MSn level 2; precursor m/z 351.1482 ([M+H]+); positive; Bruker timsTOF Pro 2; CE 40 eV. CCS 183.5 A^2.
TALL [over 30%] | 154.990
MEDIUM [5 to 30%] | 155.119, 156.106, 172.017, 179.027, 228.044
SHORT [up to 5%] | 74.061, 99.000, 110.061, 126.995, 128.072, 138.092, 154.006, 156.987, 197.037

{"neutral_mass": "350.1397", "precursor_ion": "C18H24ClN2O3+", "fragments": "179.027 C10H8ClO+; 155.119 C8H15N2O+; 154.990 C7H4ClO2+", "formula": "C18H23ClN2O3", "rdbe": "8", "groups": "amide; benzene ring; aryl chloride", "smiles": "CC(C)Oc1ccc(Cl)cc1C(=O)N1CC(NC(=O)C2CCC2)C1"}
